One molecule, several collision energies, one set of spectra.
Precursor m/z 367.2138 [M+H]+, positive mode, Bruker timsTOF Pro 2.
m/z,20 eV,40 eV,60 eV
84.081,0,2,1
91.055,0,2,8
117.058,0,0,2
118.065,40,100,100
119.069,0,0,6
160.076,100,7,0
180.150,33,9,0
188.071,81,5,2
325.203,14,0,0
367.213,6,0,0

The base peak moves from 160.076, C10H10NO+, at the lowest energy to 118.065, C8H8N+, at the highest.
formula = C21H26N4O2
smiles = c1cccc2c1N(C(C)=O)C(C(=O)N1CCC(c3cnn(CC)c3)CC1)C2
